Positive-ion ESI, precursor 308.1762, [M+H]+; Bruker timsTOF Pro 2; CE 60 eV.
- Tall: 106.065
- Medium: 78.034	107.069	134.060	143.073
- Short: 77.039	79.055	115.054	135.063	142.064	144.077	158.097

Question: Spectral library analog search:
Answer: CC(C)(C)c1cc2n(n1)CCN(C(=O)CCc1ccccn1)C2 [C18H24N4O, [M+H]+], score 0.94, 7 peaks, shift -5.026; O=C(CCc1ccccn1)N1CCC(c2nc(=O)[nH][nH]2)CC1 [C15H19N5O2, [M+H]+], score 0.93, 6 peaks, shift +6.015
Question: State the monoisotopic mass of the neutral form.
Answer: 307.1685
Question: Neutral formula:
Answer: C19H21N3O
Question: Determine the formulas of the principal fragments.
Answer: 158.097 C11H12N+, 143.073 C10H9N+, 134.060 C8H8NO+, 106.065 C7H8N+, 78.034 C5H4N+
Question: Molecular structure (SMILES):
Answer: C(CC(=O)NCCc1c[nH]c2c(C)cccc12)c1ccccn1
